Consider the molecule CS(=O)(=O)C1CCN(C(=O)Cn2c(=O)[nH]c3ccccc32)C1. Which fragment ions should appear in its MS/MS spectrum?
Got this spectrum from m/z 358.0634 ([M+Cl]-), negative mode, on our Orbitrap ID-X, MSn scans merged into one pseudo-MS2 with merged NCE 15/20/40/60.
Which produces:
[63.9624, 125][O2S-] [78.9859, 218][CH3O2S-] [117.0459, 148][C7H5N2-] [145.0408, 999][C8H5N2O-] [173.0355, 219][C9H5N2O2-] [322.0868, 886][C14H16N3O4S-]
